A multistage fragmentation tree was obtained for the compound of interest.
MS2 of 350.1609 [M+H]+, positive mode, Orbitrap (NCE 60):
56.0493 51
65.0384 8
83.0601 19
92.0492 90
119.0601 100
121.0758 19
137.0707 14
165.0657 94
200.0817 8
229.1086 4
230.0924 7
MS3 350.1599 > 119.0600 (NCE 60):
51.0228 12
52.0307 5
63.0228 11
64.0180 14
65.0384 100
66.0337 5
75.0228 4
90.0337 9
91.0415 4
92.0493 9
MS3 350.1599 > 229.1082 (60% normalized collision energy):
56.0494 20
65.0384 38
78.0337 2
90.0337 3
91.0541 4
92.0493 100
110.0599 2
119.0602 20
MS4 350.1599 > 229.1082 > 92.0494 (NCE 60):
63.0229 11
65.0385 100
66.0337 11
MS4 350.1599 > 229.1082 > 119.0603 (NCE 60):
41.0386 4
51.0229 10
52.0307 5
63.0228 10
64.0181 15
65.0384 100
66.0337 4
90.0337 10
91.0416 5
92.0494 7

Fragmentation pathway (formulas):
C19H20N5O2+ -(C12H13N3O2)-> C7H7N2+
Formula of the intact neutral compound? C19H19N5O2. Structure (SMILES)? n1nc2c(cc1C(=O)Nc1c(C)n(C)n(-c3ccccc3)c1=O)CCC2.
